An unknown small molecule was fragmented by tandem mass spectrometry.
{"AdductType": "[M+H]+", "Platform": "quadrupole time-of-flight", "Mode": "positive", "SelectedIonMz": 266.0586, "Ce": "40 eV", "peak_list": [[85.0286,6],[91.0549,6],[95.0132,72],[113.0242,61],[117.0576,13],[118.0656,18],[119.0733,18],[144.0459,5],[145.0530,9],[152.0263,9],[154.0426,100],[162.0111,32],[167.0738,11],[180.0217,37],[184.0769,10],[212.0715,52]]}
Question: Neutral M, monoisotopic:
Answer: 265.0506
Question: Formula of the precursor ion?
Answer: C13H13ClNO3+
Question: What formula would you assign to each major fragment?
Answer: 154.0426 C8H9ClN+; 113.0242 C5H5O3+; 95.0132 C5H3O2+
Question: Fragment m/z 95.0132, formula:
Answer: C5H3O2+
Question: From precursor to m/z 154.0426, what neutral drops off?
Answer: C5H4O3
Question: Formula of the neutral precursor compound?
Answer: C13H12ClNO3
Question: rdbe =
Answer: 8
Question: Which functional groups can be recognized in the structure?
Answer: carboxylic acid; amide; benzene ring; aryl chloride
Question: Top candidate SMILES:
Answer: O=C(O)C1(C(=O)N2CCc3c(Cl)cccc32)CC1
Question: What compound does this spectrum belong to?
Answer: 1-(4-chloro-2,3-dihydro-1H-indole-1-carbonyl)cyclopropane-1-carboxylic acid
